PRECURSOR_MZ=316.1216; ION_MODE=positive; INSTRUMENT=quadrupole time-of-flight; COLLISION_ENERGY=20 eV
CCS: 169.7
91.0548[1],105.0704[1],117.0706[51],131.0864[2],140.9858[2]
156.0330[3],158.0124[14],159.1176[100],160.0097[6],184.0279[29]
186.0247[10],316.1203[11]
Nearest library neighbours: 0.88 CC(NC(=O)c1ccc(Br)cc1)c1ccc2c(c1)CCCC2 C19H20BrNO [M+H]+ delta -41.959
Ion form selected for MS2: [M+H]+
Formula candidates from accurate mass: C17H18ClN3O (+1.5 ppm), C7H16ClF2N9O (+2.8 ppm), C12H20F3NO3S (+8.6 ppm); 43 CHNOPSFCl formulas within 10 ppm
Molecular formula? C17H18ClN3O
Predicted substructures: amide, benzene ring, pyrrolidine, pyrimidine, aryl chloride
Output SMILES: CC1CC(c2ccccc2)C(C)N1C(=O)c1ncncc1Cl
Compound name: 5-chloro-4-(2,5-dimethyl-3-phenylpyrrolidine-1-carbonyl)pyrimidine
